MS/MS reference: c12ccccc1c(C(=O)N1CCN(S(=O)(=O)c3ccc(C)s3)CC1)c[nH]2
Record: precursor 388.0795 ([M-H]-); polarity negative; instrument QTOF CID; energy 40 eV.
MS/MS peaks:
97.012	8
160.974	18
173.072	4
175.984	28
226.099	15
228.114	100
245.043	68
388.081	6
CCS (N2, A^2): 185.7
